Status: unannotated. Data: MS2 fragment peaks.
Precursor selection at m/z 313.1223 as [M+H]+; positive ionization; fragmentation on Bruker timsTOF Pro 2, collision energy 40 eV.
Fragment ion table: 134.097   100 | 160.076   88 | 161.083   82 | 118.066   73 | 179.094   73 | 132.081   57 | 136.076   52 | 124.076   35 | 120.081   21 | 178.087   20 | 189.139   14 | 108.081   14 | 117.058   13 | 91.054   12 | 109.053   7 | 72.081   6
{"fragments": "161.083 C10H11NO+, 160.076 C10H10NO+, 134.097 C9H12N+", "diagnostic_ions": "91.054 = benzyl/tropylium", "formula": "C14H20N2O4S", "rdbe": "6", "groups": "carboxylic acid, aniline nitrogen, sulfonamide, benzene ring, pyrrolidine", "smiles": "C(=O)(O)CCc1cccc(N(C)S(=O)(=O)N2CCCC2)c1"}
